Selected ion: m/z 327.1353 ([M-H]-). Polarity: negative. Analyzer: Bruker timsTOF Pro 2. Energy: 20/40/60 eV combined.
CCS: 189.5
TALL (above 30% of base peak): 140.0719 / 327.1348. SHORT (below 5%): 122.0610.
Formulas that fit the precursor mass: C18H20N2O4 (+0.8 ppm), C14H27F2O2PS (-3.6 ppm), C21H19F3 (-4.0 ppm), C11H25N2O7P (+8.0 ppm), C14H16N8O2 (+9.0 ppm); 51 CHNOPSFCl formulas within 10 ppm. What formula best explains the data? C18H20N2O4. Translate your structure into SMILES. O=C(O)C1CC2CCC1N2C(=O)CN1C(=O)CCc2ccccc21.
